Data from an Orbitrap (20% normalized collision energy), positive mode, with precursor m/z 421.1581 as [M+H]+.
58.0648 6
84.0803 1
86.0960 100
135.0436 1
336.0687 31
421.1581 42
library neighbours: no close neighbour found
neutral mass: 420.1508
candidate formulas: C24H24N2O3S (+0.1 ppm), C24H21F5O (-1.0 ppm), C18H29ClF4O2S (-1.1 ppm), C19H19F3N6O2 (-3.2 ppm), C17H35ClFO2PS2 (+4.7 ppm); 95 CHNOPSFCl formulas within 5 ppm
formula: C24H24N2O3S
fragments: 336.0687 C19H14NO3S+; 86.0960 C5H12N+; 58.0648 C3H8N+
neutral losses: C5H11N (piperidine) to 336.0687
rdbe: 14
groups: phenol, tertiary amine, benzene ring, piperidine, thiazole
smiles: CCc1cc2c(=O)c(-c3nc4ccccc4s3)coc2c(CN2CCCCC2)c1O
name: SZL P1-41
